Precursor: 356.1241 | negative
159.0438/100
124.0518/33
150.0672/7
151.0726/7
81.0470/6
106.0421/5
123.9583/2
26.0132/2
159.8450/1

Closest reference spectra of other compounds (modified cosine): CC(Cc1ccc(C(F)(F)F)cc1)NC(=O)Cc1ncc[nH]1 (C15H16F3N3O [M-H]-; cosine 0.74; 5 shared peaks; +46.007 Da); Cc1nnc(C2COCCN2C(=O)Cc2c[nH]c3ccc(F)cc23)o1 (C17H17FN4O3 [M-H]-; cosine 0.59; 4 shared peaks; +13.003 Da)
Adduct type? [M+HCOO]-
Formula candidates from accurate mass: C10H14FN9O2 (+1.4 ppm), C14H21ClF3NO (-1.5 ppm), C7H18ClF4N7 (+3.4 ppm), C15H16F3N3O (+4.3 ppm), C12H23ClFN3OS (+7.9 ppm); 36 CHNOPSFCl formulas within 10 ppm
Neutral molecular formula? C15H16F3N3O
Structure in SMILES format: C(c1ccccc1C(F)(F)F)C(C)NC(=O)Cc1ncc[nH]1
MS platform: Bruker timsTOF Pro 2
Collision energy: 40 eV
